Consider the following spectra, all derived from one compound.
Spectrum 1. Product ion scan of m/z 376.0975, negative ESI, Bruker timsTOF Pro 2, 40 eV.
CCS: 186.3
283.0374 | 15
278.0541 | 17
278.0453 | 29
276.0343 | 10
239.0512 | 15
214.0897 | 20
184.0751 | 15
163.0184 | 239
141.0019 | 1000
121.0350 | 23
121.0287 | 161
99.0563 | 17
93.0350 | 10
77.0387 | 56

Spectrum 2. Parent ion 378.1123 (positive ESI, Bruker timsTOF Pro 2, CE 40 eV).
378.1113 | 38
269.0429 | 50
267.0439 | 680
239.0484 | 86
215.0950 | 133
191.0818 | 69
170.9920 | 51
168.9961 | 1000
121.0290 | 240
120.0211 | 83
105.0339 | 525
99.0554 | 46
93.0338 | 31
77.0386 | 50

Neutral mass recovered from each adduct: 377.1048 from 376.0975 as [M-H]-, 377.1050 from 378.1123 as [M+H]+.
FORMULA	C17H19N3O5S
FRAGMENTS	from the [M+H]+ precursor, 267.0439 C11H11N2O4S+, 239.0484 C10H11N2O3S+, 168.9961 C7H5O3S+, 121.0290 C7H5O2+, 105.0339 C7H5O+
SMILES	C#CC1COCCN1C(=O)c1cccc(S(=O)(=O)N2CCNC(=O)C2)c1
